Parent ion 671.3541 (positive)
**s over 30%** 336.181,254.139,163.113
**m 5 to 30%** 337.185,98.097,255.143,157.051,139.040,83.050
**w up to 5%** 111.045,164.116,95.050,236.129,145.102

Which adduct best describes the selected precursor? [2M+H]+. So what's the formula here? C18H25NO5. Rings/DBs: 7. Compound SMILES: C(=O)(C1=CC(O)C(O)C(O)C1)N1CCC(C)CC1c1ccc(C)o1. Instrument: Bruker timsTOF Pro 2. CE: 20/40/60 eV combined. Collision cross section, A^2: 258.9.
